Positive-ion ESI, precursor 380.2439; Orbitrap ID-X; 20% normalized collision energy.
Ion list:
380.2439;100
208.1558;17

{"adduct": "[M+H]+", "formula": "C22H29N5O", "rdbe": "11", "smiles": "O=C(CC1CCc2ccccc2C1)N1CCC(c2nnc3n2CCNC3)CC1"}
